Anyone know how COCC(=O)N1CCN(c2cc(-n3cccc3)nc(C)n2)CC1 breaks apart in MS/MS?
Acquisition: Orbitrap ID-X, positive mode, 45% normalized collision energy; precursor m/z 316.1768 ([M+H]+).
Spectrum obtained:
30-100%:
116.0703 [C5H10NO2+],201.1133 [C11H13N4+],213.1135 [C12H13N4+],316.1766 [C16H22N5O2+]
5-30%:
45.0334 [C2H5O+],56.0493 [C3H6N+],82.0649 [C5H8N+],142.0860 [C7H12NO2+],175.0977 [C9H11N4+],227.1290 [C13H15N4+],244.1555 [C13H18N5+],256.1554 [C14H18N5+]
